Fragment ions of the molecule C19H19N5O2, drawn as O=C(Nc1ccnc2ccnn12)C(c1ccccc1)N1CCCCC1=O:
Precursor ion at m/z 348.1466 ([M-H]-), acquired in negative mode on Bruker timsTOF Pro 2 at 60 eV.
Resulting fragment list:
mass/charge, Intensity
133.052, 999
81.035, 519
83.049, 140
92.027, 52
77.041, 22
CCS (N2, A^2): 184.3
